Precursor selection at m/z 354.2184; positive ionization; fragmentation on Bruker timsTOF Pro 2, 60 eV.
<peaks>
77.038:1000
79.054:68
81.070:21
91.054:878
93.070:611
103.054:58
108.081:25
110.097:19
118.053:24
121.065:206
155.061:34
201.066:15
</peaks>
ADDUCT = [M+H]+
CANDIDATE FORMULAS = C13H29ClFN7O (+1.4 ppm), C21H27N3O2 (+2.3 ppm), C15H29F2N3O4 (-4.2 ppm); 31 CHNOPSFCl formulas within 10 ppm
FORMULA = C21H27N3O2
PRECURSOR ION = C21H28N3O2+
FRAGMENTS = 93.070 C7H9+, 91.054 C7H7+, 77.038 C6H5+
SMILES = OCc1ccc(CN2CC3CCCC3(c3nc(CC4CC4)no3)C2)cc1
